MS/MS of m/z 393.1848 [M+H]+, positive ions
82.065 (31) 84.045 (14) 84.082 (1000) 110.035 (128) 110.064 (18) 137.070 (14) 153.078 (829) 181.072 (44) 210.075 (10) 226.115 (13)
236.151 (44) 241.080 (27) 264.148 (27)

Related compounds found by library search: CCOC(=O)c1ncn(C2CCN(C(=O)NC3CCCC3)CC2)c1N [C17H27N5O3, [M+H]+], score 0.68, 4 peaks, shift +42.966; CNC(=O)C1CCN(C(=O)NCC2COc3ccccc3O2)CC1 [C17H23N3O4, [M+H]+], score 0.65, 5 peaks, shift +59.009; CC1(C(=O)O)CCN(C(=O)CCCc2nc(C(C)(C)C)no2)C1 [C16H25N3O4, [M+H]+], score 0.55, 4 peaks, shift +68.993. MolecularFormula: C18H22F2N6O2. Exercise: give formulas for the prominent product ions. 181.072 C7H9N4O2+; 110.035 C4H4N3O+; 84.082 C5H10N+; 82.065 C5H8N+. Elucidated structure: Cc1c(C(=O)N(C)CC(=O)Nc2cc(F)cc(F)c2)nnn1C1CCNCC1. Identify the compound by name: N-(3,5-difluorophenyl)-2-{N-methyl-1-[5-methyl-1-(piperidin-4-yl)-1H-1,2,3-triazol-4-yl]formamido}acetamide. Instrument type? Bruker timsTOF Pro 2. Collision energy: 40 eV. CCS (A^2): 200.8.
